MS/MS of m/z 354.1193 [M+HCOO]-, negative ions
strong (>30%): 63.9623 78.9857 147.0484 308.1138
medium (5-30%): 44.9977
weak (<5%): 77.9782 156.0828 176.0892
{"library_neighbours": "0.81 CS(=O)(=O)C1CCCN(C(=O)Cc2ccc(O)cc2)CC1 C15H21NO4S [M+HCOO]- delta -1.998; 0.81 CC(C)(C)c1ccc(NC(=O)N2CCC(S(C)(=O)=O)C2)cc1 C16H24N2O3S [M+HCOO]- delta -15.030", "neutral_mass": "309.1210", "formula": "C13H21F2NO3S", "fragments": "308.1138 C13H20F2NO3S-; 147.0484 C6H11O2S-; 78.9857 CH3O2S-; 77.9782 CH2O2S-; 63.9623 O2S-", "groups": "amide, sulfone", "smiles": "C1CC(F)(F)CCC1NC(=O)CS(=O)(=O)C1CCCC1", "instrument": "Orbitrap ID-X, MSn scans merged into one pseudo-MS2", "collision_energy": "merged NCE 15/20/40/60"}
